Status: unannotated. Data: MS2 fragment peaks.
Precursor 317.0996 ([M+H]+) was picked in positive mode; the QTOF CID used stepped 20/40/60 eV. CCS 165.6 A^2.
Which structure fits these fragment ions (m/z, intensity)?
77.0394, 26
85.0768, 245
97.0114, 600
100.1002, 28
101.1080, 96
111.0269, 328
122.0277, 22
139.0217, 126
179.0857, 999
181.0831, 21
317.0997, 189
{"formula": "C13H20N2O3S2", "smiles": "CC1CN(C(=O)CCc2ccsc2)CCN1S(C)(=O)=O"}
